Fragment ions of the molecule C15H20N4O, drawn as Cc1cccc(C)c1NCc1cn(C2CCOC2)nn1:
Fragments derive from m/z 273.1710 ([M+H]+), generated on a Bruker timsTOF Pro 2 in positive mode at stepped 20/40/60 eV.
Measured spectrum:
mz = [67.055, 71.050, 77.039, 94.066, 96.082, 106.066, 107.074, 120.081, 121.089, 122.097, 124.076, 158.097, 159.093, 160.101, 203.130, 273.172];
I = [5, 5, 5, 25, 6, 12, 12, 6, 14, 22, 13, 10, 7, 10, 30, 100];
ion = ["", "C4H7O+", "C6H5+", "", "", "C7H8N+", "C7H9N+", "C8H10N+", "C8H11N+", "C8H12N+", "", "", "", "", "C11H15N4+", "C15H21N4O+"]
